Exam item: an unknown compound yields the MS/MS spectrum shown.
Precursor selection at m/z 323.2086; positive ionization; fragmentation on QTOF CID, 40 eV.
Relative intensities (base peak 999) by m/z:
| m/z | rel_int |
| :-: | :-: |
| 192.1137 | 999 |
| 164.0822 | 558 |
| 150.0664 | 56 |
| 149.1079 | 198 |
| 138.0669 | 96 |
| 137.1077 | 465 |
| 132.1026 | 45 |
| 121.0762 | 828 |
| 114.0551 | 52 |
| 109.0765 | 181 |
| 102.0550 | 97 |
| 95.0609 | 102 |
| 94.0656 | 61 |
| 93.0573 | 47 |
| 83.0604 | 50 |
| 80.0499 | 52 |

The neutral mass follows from [M+H]+ as 323.2086 - 1.0073 = 322.2013 Da.
Only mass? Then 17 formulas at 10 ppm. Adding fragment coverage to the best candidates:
C16H26N4O3 +2.6 ppm, 100%
C14H23FN8 -5.1 ppm, 51%
C9H23FN10O2 +7.4 ppm, 55%
Fragment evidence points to C16H26N4O3; deviation +2.6 ppm, 6 rings plus double bonds.
Key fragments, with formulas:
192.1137 C10H14N3O+, loss of C6H13NO2
164.0822 C8H10N3O+, loss of C8H17NO2
149.1079 C9H13N2+, loss of C7H14N2O3
137.1077 C8H13N2+, loss of C8H14N2O3
121.0762 C7H9N2+, loss of C9H18N2O3
109.0765 C6H9N2+, loss of C10H18N2O3
95.0609 C5H7N2+, loss of C11H20N2O3
The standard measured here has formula C16H26N4O3 and structure O1CCN(C(=O)NCc2c(C3CCC3)cnn2C)CC1COC.
